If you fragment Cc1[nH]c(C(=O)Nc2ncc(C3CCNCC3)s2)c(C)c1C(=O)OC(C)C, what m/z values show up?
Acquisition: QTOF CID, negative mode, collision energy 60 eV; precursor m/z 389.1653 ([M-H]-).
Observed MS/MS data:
strong (>30%): 97.9947
medium (5-30%): 94.0663 99.0021 148.0873 182.0756
weak (<5%): 93.0590 155.0646 180.1028
